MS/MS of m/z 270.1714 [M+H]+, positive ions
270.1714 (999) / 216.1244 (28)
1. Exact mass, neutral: 269.1640
2. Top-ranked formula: C15H19N5
3. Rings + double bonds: 9
4. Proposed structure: c1(N(CC2CC2)CC2CC2)ncnc2nc(N)ccc12
5. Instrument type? Orbitrap ID-X
6. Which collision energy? NCE 15%
